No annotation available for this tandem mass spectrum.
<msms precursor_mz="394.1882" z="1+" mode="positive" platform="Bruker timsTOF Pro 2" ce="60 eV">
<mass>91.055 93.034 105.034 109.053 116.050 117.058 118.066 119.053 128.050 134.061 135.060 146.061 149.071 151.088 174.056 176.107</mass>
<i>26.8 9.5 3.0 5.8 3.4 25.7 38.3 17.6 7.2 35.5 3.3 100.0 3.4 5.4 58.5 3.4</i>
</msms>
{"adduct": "[M+H]+", "neutral_mass": "393.1801", "formula": "C21H23N5O3", "groups": "amide, benzene ring, pyridine", "smiles": "Cc1cnc2c(c1)N(C(=O)c1nnn(-c3ccc(OC(C)C)cc3)c1C)CCO2"}
